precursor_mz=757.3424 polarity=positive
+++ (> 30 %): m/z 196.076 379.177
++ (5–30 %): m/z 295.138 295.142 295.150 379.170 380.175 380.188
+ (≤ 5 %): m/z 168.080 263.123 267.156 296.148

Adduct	[2M+H]+
Neutral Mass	378.1692
Formula	C21H22N4O3
Fragments	379.177 C21H23N4O3+, 196.076 C13H10NO+, 168.080 C12H10N+
Smiles	c1ccc2nc(C3CC3)cc(C(=O)N3CC(OC)CC3c3nnc(C)o3)c2c1
Instrument	Bruker timsTOF Pro 2
Collision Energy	60 eV
